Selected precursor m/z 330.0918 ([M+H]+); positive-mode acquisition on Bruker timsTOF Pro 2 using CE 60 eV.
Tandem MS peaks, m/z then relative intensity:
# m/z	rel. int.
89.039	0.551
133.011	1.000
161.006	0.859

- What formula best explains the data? C16H15N3O3S
- functional_groups: amide; alcohol; benzene ring; pyrrolidine; thiophene
- Translate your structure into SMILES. Cc1noc(C2CC(O)CN2C(=O)c2csc3ccccc23)n1
